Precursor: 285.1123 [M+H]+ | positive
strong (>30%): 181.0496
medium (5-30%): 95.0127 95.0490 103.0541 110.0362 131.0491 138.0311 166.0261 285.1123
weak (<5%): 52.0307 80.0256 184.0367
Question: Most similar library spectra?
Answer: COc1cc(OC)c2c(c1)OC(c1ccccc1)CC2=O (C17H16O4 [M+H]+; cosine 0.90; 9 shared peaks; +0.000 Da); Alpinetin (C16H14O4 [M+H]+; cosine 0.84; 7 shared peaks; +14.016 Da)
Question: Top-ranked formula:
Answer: C17H16O4
Question: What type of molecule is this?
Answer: Phenylpropanoids and polyketides > Linear 1,3-diarylpropanoids > Chalcones and dihydrochalcones
Question: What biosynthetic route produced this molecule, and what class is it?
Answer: Shikimates and Phenylpropanoids / Flavonoids
Question: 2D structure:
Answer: COc1cc(O)c(C(=O)C=Cc2ccccc2)c(OC)c1
Question: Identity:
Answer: Flavokawain b
Question: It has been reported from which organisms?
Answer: Piper methysticum, Piper majusculum, Persicaria ferruginea and 12 more
Question: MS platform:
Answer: Orbitrap ID-X, MSn scans merged into one pseudo-MS2
Question: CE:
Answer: stepped or merged NCE 20/30/40/60
